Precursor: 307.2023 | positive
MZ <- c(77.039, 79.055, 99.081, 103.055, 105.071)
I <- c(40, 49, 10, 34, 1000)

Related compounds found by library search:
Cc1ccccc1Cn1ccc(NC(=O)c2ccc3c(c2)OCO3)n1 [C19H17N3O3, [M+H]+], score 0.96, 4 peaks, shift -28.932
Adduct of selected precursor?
[M+H]+
What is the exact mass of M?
306.1943
Formula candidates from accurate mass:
C10H26N8OS (0.0 ppm), C17H26N2O3 (+2.2 ppm), C16H31ClO3 (-3.8 ppm), C17H26F4 (-6.7 ppm); 14 CHNOPSFCl formulas within 10 ppm
Empirical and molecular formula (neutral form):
C17H26N2O3
Key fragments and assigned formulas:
105.071 C8H9+; 103.055 C8H7+; 79.055 C6H7+; 77.039 C6H5+
Loss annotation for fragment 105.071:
C9H18N2O3
Structural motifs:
alcohol, urea, benzene ring
Tentative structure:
Cc1ccc(CN(CCO)C(=O)NC(C)C2CCOC2)cc1
Instrument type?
Bruker timsTOF Pro 2
CE:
40 eV
CCS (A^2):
172.8
